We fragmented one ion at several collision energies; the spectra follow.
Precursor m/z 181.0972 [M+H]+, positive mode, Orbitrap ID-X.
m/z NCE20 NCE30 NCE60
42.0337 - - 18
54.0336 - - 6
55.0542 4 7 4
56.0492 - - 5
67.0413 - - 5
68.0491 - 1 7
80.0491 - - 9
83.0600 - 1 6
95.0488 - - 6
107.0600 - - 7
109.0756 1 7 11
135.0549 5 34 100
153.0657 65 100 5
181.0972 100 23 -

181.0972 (C9H13N2O2+) rules the low-energy spectrum, and 135.0549 (C7H7N2O+) rules the high-energy one.
Q: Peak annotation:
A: 153.0657 C7H9N2O2+; 135.0549 C7H7N2O+; 109.0756 C6H9N2+
Q: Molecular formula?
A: C9H12N2O2
Q: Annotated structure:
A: Cn1cc(C(=O)O)c(C2CCC2)n1
Q: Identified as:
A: 3-cyclobutyl-1-methyl-1H-pyrazole-4-carboxylic acid
